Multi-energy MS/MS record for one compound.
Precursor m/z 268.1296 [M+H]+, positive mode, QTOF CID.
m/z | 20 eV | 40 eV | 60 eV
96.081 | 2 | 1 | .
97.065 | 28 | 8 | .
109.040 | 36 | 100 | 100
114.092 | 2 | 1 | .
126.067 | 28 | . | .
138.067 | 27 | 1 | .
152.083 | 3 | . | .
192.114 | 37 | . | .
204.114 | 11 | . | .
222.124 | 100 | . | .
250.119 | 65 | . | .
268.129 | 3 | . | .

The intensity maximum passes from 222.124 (C11H16N3O2+) at low energy to 109.040 (C5H5N2O+) at high energy.
Annotated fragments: 250.119 C12H16N3O3+; 222.124 C11H16N3O2+; 204.114 C11H14N3O+; 192.114 C10H14N3O+; 138.067 C6H8N3O+; 126.067 C5H8N3O+; 109.040 C5H5N2O+; 97.065 C6H9O+. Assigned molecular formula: C12H17N3O4. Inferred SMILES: Cc1cc(C(=O)NCC2(C(=O)O)CCOCC2)n[nH]1. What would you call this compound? 4-{[(5-methyl-1H-pyrazol-3-yl)formamido]methyl}oxane-4-carboxylic acid.
